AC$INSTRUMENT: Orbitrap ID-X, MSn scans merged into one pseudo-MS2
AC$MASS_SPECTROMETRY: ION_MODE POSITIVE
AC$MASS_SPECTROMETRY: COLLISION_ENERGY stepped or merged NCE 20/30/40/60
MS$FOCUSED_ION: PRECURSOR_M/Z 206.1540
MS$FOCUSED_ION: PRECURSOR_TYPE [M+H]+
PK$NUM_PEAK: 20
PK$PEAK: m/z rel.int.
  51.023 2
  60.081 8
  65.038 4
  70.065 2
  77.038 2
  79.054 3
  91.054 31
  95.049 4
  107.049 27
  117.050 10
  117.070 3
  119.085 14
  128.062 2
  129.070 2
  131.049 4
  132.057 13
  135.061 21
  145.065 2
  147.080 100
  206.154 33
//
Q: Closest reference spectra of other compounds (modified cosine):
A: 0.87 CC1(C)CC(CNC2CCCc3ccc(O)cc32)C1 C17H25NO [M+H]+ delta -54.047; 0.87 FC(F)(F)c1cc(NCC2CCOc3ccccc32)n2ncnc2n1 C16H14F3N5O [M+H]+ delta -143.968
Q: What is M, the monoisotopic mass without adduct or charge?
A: 205.1467
Q: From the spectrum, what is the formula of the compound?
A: C13H19NO
Q: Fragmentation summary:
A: 147.080 C10H11O+; 107.049 C7H7O+; 91.054 C7H7+
Q: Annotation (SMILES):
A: CCCNC1CCc2c(O)cccc2C1
